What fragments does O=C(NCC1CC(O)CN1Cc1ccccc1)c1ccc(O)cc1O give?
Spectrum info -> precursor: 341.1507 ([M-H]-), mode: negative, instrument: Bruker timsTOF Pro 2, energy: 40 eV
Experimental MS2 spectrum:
strong (>30%): 109.0299 135.0091 165.0429 192.0666 341.1517
weak (<5%): 91.0197 152.0344
